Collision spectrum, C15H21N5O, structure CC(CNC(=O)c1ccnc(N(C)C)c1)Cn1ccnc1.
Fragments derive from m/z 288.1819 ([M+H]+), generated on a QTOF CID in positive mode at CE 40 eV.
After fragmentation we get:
30-100%	94.0656; 121.0765; 149.0713
5-30%	178.0980; 220.1440
0-5%	80.0495
